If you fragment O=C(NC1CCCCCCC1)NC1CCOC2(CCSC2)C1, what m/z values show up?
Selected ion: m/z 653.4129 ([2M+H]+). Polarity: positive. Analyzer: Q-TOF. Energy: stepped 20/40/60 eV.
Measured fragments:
BEGIN PEAKS
74.060 -> I=15 [C3H8NO+]
105.071 -> I=2 [C8H9+]
123.082 -> I=2
127.058 -> I=12 [C7H11S+]
128.143 -> I=4 [C8H18N+]
157.068 -> I=15 [C8H13OS+]
171.151 -> I=47 [C9H19N2O+]
174.096 -> I=97 [C8H16NOS+]
176.095 -> I=3 [C10H12N2O+]
327.209 -> I=100 [C17H31N2O2S+]
END PEAKS
CCS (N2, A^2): 268.6
